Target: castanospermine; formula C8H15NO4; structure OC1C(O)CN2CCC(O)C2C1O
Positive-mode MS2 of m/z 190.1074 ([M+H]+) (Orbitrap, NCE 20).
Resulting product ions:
72.0444 / 5, 86.0600 / 5, 136.0757 / 7, 154.0863 / 15, 172.0969 / 87, 190.1075 / 100
